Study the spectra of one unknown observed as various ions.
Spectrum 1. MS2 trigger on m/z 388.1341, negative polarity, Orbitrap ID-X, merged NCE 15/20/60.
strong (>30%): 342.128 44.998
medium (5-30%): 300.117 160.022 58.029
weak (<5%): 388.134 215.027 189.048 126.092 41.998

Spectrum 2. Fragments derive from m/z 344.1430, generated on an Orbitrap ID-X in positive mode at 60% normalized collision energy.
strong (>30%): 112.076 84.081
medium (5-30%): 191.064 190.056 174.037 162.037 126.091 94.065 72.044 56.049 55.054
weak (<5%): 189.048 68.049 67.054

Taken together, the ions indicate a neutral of 343.1359 from 388.1341 as [M+HCOO]-; 343.1357 from 344.1430 as [M+H]+.
Which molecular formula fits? C18H21N3O2S. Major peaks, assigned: from the [M+HCOO]- precursor, 300.117 C16H18N3OS-; 160.022 C9H6NS-; 58.029 C2H4NO-. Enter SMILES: c1(-c2cccs2)cc(CNC(=O)C2CCN(C(C)=O)CC2)ccn1.
